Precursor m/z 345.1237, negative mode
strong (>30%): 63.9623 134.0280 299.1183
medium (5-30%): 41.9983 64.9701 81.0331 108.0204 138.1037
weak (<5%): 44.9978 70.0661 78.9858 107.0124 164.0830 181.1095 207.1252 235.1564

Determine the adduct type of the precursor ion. [M+HCOO]-. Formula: C12H20N4O3S. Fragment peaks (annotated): 299.1183 C12H19N4O3S-, 138.1037 C7H12N3-, 134.0280 C4H8NO2S-, 108.0204 C4H2N3O-, 81.0331 C3H3N3-, 64.9701 HO2S-, 63.9623 O2S-, 41.9983 CNO-. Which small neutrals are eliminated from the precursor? CH2O2 (formic acid from the adduct) to 299.1183. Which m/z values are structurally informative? 41.9983 = cyanate. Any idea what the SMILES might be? CC(C)(C)n1cc(NC(=O)N2CCS(=O)(=O)CC2)cn1. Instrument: Orbitrap ID-X, MSn scans merged into one pseudo-MS2. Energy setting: stepped or merged NCE 15/20/40/60.
